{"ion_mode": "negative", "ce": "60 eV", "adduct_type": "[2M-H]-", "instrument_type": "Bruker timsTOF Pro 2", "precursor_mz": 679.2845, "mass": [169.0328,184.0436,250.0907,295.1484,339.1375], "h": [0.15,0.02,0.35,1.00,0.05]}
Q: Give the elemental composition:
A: C16H24N2O4S
Q: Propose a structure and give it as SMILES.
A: Cc1ccc(S(=O)(=O)N2CC(C(=O)O)CC(N(C)C)C2)cc1C
Q: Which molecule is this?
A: 5-(dimethylamino)-1-(3,4-dimethylbenzenesulfonyl)piperidine-3-carboxylic acid
